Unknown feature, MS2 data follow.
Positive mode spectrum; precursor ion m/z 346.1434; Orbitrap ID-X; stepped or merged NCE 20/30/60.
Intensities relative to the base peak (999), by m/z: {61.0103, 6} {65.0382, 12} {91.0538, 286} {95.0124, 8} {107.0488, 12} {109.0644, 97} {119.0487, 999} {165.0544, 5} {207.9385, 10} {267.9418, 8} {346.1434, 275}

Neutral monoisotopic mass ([M+H]+): 346.1434 - 1.0073 = 345.1361 Da
32 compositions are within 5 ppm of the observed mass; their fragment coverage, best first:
C14H23N3O5S +0.8 ppm, 99%
C12H17F2N7O3 +0.1 ppm, 98%
C22H19NO3 -1.1 ppm, 98%
C17H20ClN5O +1.4 ppm, 98%
Coverage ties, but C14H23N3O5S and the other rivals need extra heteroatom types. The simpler C22H19NO3 is right (-1.1 ppm; RDBE 14).
Diagnostic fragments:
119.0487 C8H7O+, loss of C14H13NO2
109.0644 C7H9O+, loss of C15H11NO2
91.0538 C7H7+, loss of C15H13NO3
The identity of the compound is Cc1ccccc1C(=O)Nc1ccc(OC(=O)c2ccccc2C)cc1, formula C22H19NO3.
